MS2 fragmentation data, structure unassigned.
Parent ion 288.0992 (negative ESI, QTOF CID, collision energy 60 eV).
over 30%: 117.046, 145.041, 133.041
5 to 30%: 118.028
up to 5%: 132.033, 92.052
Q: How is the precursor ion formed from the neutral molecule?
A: [M-H]-
Q: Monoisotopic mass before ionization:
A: 289.1063
Q: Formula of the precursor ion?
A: C14H14N3O4-
Q: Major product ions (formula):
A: 145.041 C8H5N2O-, 133.041 C7H5N2O-, 117.046 C7H5N2-
Q: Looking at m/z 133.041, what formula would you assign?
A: C7H5N2O-
Q: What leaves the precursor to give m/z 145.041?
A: C6H9NO3
Q: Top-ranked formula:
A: C14H15N3O4
Q: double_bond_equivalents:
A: 9
Q: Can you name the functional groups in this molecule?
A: carboxylic acid; amide; benzene ring; imidazole
Q: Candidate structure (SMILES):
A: O=C(O)CN(C(=O)Cn1c(=O)[nH]c2ccccc21)C1CC1
